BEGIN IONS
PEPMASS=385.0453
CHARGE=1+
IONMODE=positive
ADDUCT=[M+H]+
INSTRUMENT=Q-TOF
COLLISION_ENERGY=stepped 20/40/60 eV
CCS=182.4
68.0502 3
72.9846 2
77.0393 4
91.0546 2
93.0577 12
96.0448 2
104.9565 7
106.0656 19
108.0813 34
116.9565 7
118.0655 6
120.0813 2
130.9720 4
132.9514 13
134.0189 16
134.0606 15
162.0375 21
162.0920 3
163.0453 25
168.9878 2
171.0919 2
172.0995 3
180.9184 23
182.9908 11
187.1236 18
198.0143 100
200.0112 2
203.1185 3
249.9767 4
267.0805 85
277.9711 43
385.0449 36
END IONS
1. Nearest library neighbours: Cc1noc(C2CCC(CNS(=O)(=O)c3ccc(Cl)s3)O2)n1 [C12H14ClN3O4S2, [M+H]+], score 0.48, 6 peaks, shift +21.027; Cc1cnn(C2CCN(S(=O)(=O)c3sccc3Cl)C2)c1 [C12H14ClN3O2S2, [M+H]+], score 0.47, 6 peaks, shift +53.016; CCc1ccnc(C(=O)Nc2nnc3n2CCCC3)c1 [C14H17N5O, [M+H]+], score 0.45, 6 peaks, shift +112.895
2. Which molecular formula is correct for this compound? C16H17ClN2O3S2
3. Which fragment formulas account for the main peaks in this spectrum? 277.9711 C9H9ClNO3S2+; 267.0805 C12H15N2O3S+; 180.9184 C4H2ClO2S2+; 108.0813 C7H10N+; 106.0656 C7H8N+
4. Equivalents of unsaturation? 9
5. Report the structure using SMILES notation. CN(C(=O)C1CCN(S(=O)(=O)c2sccc2Cl)C1)c1ccccc1
